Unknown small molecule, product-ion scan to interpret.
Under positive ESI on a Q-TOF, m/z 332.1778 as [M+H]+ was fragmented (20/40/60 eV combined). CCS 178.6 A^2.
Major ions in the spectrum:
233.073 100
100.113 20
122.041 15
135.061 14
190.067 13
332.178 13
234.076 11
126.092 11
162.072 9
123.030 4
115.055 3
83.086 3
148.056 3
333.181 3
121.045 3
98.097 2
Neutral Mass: 331.1696
Precursor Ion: C18H23FN3O2+
Formula: C18H22FN3O2
Smiles: CC1CCCN(C(=O)NCCc2coc(-c3ccc(F)cc3)n2)C1
